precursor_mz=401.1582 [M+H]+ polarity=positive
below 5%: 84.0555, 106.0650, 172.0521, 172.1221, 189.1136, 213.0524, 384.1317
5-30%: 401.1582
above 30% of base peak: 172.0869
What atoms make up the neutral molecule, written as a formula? C21H19F3N4O. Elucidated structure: Cc1nc(C(NC(=O)C2CC2c2ccc(C(F)(F)F)cc2)c2ccccc2)n[nH]1. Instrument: Orbitrap ID-X. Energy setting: NCE 20%.
